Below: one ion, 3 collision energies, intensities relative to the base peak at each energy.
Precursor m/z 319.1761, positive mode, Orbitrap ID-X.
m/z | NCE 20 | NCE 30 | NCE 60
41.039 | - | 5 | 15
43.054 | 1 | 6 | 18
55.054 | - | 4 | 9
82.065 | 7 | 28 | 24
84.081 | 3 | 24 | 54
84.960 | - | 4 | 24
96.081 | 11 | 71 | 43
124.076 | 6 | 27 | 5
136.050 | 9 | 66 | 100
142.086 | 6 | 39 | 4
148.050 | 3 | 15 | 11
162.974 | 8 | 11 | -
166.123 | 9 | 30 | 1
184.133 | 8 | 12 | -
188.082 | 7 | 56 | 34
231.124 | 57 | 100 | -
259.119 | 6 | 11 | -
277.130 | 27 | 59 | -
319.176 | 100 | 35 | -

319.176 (C16H23N4O3+) is most intense at low collision energy but is overtaken by 136.050 (C6H6N3O+) at high collision energy.
By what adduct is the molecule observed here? [M+H]+
MS2 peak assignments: 277.130 C13H17N4O3+; 259.119 C13H15N4O2+; 231.124 C12H15N4O+; 188.082 C10H10N3O+; 184.133 C10H18NO2+; 166.123 C10H16NO+; 148.050 C7H6N3O+; 142.086 C7H12NO2+
Based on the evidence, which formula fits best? C16H22N4O3
Annotated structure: CCCOCC(=O)N1CCC(n2c(=O)[nH]c3cccnc32)CC1
